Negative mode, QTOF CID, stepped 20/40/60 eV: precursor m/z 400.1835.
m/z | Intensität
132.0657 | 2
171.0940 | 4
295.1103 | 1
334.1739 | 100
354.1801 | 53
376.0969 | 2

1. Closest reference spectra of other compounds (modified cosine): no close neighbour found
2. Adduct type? [M+HCOO]-
3. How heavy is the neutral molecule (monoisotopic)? 355.1871
4. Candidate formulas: C18H30ClN3S (+1.1 ppm), C14H28F2N3O3P (+4.7 ppm), C18H24F3N3O (-5.2 ppm); 39 CHNOPSFCl formulas within 10 ppm
5. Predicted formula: C18H24F3N3O
6. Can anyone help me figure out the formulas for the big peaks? 354.1801 C18H23F3N3O-; 334.1739 C18H22F2N3O-; 171.0940 C8H12FN2O-
7. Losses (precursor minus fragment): CH2O2 (formic acid from the adduct) to 354.1801
8. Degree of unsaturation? 7
9. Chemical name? N-(1-phenylpiperidin-4-yl)-3-(trifluoromethyl)piperidine-1-carboxamide
10. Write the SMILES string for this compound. C(F)(F)(F)C1CCCN(C(=O)NC2CCN(c3ccccc3)CC2)C1
